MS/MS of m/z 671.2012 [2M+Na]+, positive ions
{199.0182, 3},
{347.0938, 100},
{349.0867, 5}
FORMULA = C17H16N4OS
FRAGMENTS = 347.0938 C17H16N4NaOS+
INSTRUMENT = Bruker timsTOF Pro 2
COLLISION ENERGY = 20/40/60 eV combined
CCS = 232.0
